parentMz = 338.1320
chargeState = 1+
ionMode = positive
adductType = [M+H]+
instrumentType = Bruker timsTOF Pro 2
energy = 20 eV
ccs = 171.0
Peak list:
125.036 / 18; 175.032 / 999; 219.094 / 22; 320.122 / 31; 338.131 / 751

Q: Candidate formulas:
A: C13H24ClF4NS (-2.0 ppm), C16H17F2N3O3 (+2.7 ppm), C10H19N5O8 (+4.0 ppm), C8H22ClF2N7OS (-4.7 ppm), C11H23F4N3S2 (-6.6 ppm); 59 CHNOPSFCl formulas within 10 ppm
Q: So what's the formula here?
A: C16H17F2N3O3
Q: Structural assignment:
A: C1(C)(C)CN(C(=O)c2cc(OC(F)F)n(C)n2)c2ccccc2O1
